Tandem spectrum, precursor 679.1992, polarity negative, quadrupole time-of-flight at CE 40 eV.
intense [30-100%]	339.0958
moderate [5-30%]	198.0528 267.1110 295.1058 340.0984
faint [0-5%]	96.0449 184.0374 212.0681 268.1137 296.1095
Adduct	[2M-H]-
Formula	C16H15F3N2O3
Smiles	c1c(C(F)(F)F)ccc2c1cc(C(=O)N(CC(=O)O)C1CC1)n2C
